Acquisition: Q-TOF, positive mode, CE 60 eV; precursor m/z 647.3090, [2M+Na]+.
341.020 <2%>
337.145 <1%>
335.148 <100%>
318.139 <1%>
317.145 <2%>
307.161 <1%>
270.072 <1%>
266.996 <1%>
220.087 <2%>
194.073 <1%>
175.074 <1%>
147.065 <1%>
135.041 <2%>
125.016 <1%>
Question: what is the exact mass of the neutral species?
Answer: 312.1586
Question: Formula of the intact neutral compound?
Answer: C17H20N4O2
Question: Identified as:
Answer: N-(3-methyl-1H-pyrazol-5-yl)-1-(2-phenylacetyl)pyrrolidine-2-carboxamide
Question: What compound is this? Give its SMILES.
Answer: Cc1cc(NC(=O)C2CCCN2C(=O)Cc2ccccc2)[nH]n1
